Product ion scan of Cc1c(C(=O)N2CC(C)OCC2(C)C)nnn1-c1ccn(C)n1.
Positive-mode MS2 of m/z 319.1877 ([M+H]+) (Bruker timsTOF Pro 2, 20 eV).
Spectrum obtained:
strong (>30%): 162.0664 [C8H8N3O+] 247.1308 [C11H15N6O+]
medium (5-30%): 136.0871 164.0827 [C8H10N3O+] 176.1196 178.0963 [C9H12N3O+] 219.1246 [C11H15N4O+] 319.1877 [C15H23N6O2+]
weak (<5%): 134.0716 190.0715 [C8H8N5O+] 190.1000 291.1833
